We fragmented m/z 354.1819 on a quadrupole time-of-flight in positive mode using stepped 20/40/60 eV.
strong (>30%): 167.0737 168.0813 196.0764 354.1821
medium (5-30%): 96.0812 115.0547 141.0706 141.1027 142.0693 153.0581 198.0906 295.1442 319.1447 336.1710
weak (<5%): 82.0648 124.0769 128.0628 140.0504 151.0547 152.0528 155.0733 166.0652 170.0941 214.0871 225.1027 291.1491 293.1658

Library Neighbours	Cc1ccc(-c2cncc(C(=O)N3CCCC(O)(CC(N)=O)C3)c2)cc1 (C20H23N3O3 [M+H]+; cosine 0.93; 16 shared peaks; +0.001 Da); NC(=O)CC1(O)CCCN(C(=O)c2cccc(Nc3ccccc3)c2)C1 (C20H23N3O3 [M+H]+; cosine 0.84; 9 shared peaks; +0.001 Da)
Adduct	[M+H]+
Candidate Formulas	C20H23N3O3 (+1.9 ppm), C18H28NO4P (-2.8 ppm), C18H20FN7 (-5.1 ppm), C15H32ClN3S2 (+5.7 ppm), C20H23F4N (-5.8 ppm); 46 CHNOPSFCl formulas within 10 ppm
Formula	C20H23N3O3
Neutral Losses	H2O (water) to 336.1710
Groups	amide; alcohol; benzene ring; pyridine; piperidine
Smiles	c1cc(C)cc(-c2cncc(C(=O)N3CCCC(O)(CC(N)=O)C3)c2)c1
